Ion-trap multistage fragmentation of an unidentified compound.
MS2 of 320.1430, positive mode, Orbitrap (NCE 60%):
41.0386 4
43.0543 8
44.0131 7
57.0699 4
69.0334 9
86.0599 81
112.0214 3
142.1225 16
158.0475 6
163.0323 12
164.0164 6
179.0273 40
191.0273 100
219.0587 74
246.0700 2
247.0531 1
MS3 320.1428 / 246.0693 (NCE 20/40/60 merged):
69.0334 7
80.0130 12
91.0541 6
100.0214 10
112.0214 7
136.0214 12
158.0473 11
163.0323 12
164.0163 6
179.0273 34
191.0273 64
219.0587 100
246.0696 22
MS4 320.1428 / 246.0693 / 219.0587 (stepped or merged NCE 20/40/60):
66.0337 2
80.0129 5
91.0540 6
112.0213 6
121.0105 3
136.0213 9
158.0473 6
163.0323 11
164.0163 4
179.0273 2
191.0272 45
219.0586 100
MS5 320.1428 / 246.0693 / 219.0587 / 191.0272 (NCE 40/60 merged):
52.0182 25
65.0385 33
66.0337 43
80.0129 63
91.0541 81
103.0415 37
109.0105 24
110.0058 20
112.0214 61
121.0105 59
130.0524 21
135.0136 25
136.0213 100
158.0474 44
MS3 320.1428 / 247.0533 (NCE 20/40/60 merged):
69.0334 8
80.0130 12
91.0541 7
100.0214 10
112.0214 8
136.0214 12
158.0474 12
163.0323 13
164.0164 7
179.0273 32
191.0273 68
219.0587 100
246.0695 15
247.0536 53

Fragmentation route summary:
C16H22N3O2S+, minus C4H10O gives C12H12N3OS+, minus CHN gives C11H11N2OS+, minus C2H4 gives C9H7N2OS+
C16H22N3O2S+, minus C4H11N gives C12H11N2O2S+
Question: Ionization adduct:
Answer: [M+H]+
Question: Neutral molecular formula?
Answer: C16H21N3O2S
Question: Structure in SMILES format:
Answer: CCC(C)NC(=O)CCCn1nc(-c2cccs2)ccc1=O
